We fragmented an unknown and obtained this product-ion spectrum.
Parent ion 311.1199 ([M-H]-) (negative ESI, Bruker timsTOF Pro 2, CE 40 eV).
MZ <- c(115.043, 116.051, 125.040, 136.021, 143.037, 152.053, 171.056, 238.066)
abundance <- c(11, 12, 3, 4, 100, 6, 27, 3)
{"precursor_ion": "C18H16FN2O2-", "fragments": "171.056 C10H7N2O-, 152.053 C8H7FNO-, 143.037 C9H5NO-, 116.051 C8H6N-, 115.043 C8H5N-", "formula": "C18H17FN2O2", "rdbe": "11", "groups": "amide, methoxy, benzene ring, indole, aryl fluoride", "smiles": "COc1ccc(CN(C)C(=O)c2c[nH]c3ccccc23)cc1F"}
